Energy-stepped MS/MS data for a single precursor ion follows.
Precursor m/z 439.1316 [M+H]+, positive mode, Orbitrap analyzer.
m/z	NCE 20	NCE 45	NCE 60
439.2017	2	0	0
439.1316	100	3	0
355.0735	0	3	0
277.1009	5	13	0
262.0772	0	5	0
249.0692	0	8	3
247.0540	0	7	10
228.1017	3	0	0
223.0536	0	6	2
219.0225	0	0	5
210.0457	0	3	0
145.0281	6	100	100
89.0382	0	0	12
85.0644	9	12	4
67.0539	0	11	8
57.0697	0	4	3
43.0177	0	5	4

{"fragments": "277.1009 C14H17N2O2S+; 89.0382 C7H5+; 85.0644 C5H9O+; 67.0539 C5H7+", "formula": "C23H22N2O5S", "smiles": "COc1ccc(OC)c2sc(N(CC3CCCO3)C(=O)c3cc4ccccc4o3)nc12"}
